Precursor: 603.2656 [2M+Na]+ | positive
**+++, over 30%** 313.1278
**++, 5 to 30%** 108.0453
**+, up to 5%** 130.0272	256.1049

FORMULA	C14H18N4O3
PRECURSOR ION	C28H36N8NaO6+
FRAGMENTS	313.1278 C14H18N4NaO3+; 108.0453 C6H6NO+
SMILES	C1(c2nnc(C)o2)CC(OC)CN1C(=O)c1cc[nH]c1C
INSTRUMENT	Bruker timsTOF Pro 2
COLLISION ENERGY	60 eV
CCS	241.5
